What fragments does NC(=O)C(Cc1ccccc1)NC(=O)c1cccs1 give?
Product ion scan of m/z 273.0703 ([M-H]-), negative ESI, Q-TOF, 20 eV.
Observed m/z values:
big peaks (above 30% of base peak): [126.001 [C5H4NOS-] 189.067 [C10H9N2O2-] 273.070 [C14H13N2O2S-]]
mid-size peaks (5-30%): [98.013 [C3H2N2O2-] 146.061 [C9H8NO-] 161.072 [C9H9N2O-] 182.015 [C7H6N2O2S-]]
small peaks (below 5%): [82.996 [C4H3S-]]
Ion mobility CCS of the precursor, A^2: 162.2
